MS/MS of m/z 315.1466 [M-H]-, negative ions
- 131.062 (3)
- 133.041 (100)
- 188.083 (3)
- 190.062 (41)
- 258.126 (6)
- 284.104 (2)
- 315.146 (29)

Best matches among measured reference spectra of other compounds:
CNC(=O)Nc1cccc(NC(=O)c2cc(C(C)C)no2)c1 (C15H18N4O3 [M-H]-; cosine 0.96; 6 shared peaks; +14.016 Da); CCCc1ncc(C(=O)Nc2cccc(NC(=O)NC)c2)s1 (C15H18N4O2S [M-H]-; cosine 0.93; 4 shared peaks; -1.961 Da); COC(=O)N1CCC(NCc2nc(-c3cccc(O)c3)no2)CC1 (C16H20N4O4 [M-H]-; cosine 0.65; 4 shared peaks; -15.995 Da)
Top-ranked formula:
C16H20N4O3
Compound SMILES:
C(=O)(Nc1cccc(NC(=O)NC)c1)c1cc(C(C)CC)no1
Instrument:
Bruker timsTOF Pro 2
Energy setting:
20 eV
Collision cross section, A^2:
185.8
